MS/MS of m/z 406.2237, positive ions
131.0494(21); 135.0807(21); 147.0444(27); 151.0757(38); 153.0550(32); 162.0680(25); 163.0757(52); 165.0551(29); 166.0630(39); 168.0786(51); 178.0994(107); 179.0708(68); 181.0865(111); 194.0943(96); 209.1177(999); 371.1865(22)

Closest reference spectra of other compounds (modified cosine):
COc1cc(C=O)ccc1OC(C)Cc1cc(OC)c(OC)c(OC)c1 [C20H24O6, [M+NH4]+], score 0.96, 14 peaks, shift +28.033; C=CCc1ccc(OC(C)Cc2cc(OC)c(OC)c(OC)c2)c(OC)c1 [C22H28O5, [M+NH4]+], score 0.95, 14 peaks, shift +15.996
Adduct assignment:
[M+NH4]+
Calc. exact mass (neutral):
388.1886
Candidate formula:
C22H28O6
Assigned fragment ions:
209.1177 C12H17O3+; 194.0943 C11H14O3+; 181.0865 C10H13O3+; 179.0708 C10H11O3+; 178.0994 C11H14O2+; 168.0786 C9H12O3+; 166.0630 C9H10O3+; 163.0757 C10H11O2+
Identify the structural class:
Cinnamyl alcohols
Can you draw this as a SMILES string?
c1cc(OC(C)Cc2cc(OC)c(OC)c(OC)c2)c(OC)cc1C=CCO
Instrument:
Orbitrap ID-X
CE:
merged NCE 15/20/60
